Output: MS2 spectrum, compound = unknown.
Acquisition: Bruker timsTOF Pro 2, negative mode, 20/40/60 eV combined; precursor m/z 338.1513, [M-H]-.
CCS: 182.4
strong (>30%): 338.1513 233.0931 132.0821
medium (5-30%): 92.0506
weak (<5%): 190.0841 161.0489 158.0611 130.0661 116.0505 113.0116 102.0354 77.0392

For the [M-H]- case the neutral comes to 338.1513 + 1.0073 = 339.1586 Da.
For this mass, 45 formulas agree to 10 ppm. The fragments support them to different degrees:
C19H21N3O3 +0.8 ppm, 99%
C16H22FN3O4 -2.5 ppm, 100%
C13H22N7O2P +3.9 ppm, 100%
C12H18FN9O2 +5.4 ppm, 100%
Spectrum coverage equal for C19H21N3O3 and C16H22FN3O4. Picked C19H21N3O3, +0.8 ppm, RDBE 11.
Product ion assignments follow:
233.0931 C12H13N2O3-, loss of C7H7N
132.0821 C9H10N-, loss of C10H10N2O3
92.0506 C6H6N-, loss of C13H14N2O3
Here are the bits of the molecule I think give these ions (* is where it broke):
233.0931 *NC(=O)C1COCC(=O)N1Cc1ccccc1
92.0506 *Cc1ccccn1
All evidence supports C19H21N3O3 with the connectivity O=C(NCCc1ccccn1)C1COCC(=O)N1Cc1ccccc1.
